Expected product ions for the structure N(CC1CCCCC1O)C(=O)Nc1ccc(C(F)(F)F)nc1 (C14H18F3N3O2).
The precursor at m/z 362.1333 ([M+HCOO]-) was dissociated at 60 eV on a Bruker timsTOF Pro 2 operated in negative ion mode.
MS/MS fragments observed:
mass/charge,I,assignment
161.033,1000,C6H4F3N2-
141.027,483,C6H3F2N2-
121.021,41,
101.014,97,C6HN2-
